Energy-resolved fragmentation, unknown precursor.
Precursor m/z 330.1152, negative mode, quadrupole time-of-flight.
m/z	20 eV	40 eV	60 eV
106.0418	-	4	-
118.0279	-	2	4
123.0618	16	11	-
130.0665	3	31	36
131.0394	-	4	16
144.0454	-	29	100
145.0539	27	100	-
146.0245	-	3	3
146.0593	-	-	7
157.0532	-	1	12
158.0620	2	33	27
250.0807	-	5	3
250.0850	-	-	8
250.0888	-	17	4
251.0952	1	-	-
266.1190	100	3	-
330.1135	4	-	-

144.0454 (C9H6NO-) becomes the base peak at high energy, while 266.1190 (C17H16NO2-) holds that role at low energy.
ADDUCT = [M-H]-
FRAGMENTS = 266.1190 C17H16NO2-, 157.0532 C10H7NO-, 144.0454 C9H6NO-, 130.0665 C9H8N-, 123.0618 C8H8F-
FORMULA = C18H18FNO4
SMILES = C(C)(C(=O)NCc1ccc(C(=O)O)c(OC)c1)c1ccccc1F
